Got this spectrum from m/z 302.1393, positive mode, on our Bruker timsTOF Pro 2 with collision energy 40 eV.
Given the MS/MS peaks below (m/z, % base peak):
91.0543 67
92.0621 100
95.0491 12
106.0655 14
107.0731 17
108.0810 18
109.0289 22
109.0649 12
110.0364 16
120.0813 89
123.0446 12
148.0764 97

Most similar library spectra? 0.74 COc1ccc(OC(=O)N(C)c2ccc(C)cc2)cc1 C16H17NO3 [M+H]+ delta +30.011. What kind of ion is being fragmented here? [M+H]+. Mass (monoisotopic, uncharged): 301.1314. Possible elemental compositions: C17H19NO4 (+2.0 ppm), C11H21F2NO6 (-5.5 ppm), C10H16FN7O3 (+7.2 ppm), C8H18F3N7S (+7.9 ppm); 32 CHNOPSFCl formulas within 10 ppm. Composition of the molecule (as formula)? C17H19NO4. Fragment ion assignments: 148.0764 C9H10NO+, 120.0813 C8H10N+, 92.0621 C7H8+. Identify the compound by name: 2-[2-(2-hydroxyethoxy)phenoxy]-N-methyl-N-phenylacetamide. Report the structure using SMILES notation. CN(C(=O)COc1ccccc1OCCO)c1ccccc1.
